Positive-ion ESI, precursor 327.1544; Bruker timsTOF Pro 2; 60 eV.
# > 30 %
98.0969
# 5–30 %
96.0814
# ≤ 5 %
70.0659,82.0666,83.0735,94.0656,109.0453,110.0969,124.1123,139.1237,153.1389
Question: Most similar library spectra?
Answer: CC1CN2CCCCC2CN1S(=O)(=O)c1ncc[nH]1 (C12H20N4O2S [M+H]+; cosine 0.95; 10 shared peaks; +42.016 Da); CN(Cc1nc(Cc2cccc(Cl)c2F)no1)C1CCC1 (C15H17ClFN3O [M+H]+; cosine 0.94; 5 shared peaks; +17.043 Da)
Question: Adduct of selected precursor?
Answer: [M+H]+
Question: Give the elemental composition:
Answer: C16H23FN2O2S
Question: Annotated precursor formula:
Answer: C16H24FN2O2S+
Question: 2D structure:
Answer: Cc1cc(F)ccc1S(=O)(=O)N1CC2CCCCN2CC1C
